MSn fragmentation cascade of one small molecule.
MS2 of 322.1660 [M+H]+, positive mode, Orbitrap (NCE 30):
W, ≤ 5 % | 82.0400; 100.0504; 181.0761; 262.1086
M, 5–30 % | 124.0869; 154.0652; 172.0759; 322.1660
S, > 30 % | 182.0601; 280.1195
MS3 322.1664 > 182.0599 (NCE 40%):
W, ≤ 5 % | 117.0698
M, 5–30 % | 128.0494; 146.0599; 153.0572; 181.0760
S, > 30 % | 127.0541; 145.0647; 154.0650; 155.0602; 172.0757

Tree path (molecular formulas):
C18H20N5O+ -(C6H12N4)-> C12H8NO+
Formula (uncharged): C18H19N5O. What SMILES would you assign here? CC(C)n1ncnc1CNC(=O)c1cncc(-c2ccccc2)c1. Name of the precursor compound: 5-phenyl-N-{[1-(propan-2-yl)-1H-1,2,4-triazol-5-yl]methyl}pyridine-3-carboxamide.
